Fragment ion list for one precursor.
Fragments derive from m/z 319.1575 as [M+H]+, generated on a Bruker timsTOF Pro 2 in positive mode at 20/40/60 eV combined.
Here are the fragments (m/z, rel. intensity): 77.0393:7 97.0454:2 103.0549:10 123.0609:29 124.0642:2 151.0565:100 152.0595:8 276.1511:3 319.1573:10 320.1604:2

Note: [M+H]+ assumed; M = 319.1575 - 1.0073 = 318.1502 Da.
Elemental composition C16H19FN4O2 (+3.2 ppm, RDBE 9), picked from 37 formulas within 10 ppm.
Peak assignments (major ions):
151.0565 C9H8FO+, loss of C7H12N4O
123.0609 C8H8F+, loss of C8H12N4O2
Parts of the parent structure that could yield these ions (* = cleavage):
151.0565 *C(=O)c1cc(C)c(F)c(C)c1
123.0609 *c1cc(C)c(F)c(C)c1
The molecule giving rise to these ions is Cc1cc(C(=O)N2CCC(c3nnc(N)o3)CC2)cc(C)c1F (C16H19FN4O2).
